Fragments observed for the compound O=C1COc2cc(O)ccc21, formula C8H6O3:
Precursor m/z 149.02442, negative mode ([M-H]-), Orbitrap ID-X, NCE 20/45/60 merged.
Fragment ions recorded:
41.00285 ... 0.16
67.01844 ... 0.03
93.03404 ... 0.08
121.02900 ... 0.42
149.02383 ... 1.00
